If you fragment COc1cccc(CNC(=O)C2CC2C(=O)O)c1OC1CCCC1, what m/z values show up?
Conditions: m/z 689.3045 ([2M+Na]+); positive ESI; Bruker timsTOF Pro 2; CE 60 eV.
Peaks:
strong (>30%): 159.042 [C8H8NaO2+] 244.131 [C13H19NNaO2+]
medium (5-30%): 135.007 152.032 [C5H7NNaO3+] 288.085 [C13H15NNaO5+]
weak (<5%): 122.037 [C7H6O2+] 174.053 [C8H9NNaO2+]
Ion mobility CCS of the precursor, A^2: 244.4
